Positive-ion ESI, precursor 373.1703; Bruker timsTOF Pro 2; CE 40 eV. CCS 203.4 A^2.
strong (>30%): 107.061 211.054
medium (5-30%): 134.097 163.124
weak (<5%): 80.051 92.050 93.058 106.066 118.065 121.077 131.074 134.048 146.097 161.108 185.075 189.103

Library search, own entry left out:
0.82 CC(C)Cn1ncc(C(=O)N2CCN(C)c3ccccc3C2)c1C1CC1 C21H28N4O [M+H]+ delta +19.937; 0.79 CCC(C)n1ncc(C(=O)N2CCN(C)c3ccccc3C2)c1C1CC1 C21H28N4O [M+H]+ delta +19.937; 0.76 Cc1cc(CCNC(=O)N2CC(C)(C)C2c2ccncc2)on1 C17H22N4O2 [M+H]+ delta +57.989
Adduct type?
[M+H]+
Which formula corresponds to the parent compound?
C19H24N4O2S
Fragment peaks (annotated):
189.103 C11H13N2O+; 163.124 C10H15N2+; 134.097 C9H12N+; 107.061 C6H7N2+; 80.051 C5H6N+
Please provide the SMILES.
CC1(C)CN(C(=O)Nc2ncc(C3CCOCC3)s2)C1c1ccncc1
Identify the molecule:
3,3-dimethyl-N-[5-(oxan-4-yl)-1,3-thiazol-2-yl]-2-(pyridin-4-yl)azetidine-1-carboxamide
